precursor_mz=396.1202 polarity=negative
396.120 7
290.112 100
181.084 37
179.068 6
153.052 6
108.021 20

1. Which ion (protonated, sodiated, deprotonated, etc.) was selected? [M-H]-
2. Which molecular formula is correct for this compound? C18H21F2N3O3S
3. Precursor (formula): C18H20F2N3O3S-
4. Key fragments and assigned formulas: 290.112 C15H14F2N3O-; 181.084 C11H11F2-; 179.068 C11H9F2-; 153.052 C9H7F2-; 108.021 C4H2N3O-
5. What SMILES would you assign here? CS(=O)(=O)CCn1ccc(NC(=O)C2(c3cc(F)cc(F)c3)CCCC2)n1
6. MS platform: Bruker timsTOF Pro 2
7. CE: 20/40/60 eV combined
8. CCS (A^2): 193.2
